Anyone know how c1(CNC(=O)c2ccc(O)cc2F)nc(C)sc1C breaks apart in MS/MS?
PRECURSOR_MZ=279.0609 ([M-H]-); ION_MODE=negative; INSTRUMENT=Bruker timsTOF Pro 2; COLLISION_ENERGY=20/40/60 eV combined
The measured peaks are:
SMALL PEAKS (<5%) at m/z 105.0224 [C6H3NO-] 110.0178 [C6H3FO-] 136.0201 [C7H3FNO-] 141.0492 [C6H9N2S-].
MID-SIZE PEAKS (5-30%) at m/z 91.0196 154.0312 [C7H5FNO2-].
BIG PEAKS (>30%) at m/z 111.0256 [C6H4FO-] 279.0613 [C13H12FN2O2S-].
CCS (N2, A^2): 169.0
